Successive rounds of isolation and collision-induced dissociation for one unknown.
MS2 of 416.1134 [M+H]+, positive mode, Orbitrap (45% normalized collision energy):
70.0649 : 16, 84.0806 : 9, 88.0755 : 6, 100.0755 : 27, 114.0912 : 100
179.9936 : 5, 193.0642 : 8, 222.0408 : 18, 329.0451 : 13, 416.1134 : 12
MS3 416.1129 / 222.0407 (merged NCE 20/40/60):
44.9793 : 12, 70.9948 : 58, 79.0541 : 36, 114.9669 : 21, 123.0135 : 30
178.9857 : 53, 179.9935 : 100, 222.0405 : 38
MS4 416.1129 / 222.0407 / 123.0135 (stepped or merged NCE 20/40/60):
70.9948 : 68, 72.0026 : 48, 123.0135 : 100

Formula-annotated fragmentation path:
C17H26N3O3S3+, minus C6H14N2O3S gives C11H12NS2+, minus C5H7S gives C6H5NS+
1. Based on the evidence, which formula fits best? C17H25N3O3S3
2. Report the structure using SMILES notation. CC(C)Cc1csc(-c2csc(S(=O)(=O)NCCN3CCOCC3)c2)n1
3. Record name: 4-[4-(2-METHYLPROPYL)-1,3-THIAZOL-2-YL]-N-[2-(MORPHOLIN-4-YL)ETHYL]THIOPHENE-2-SULFONAMIDE
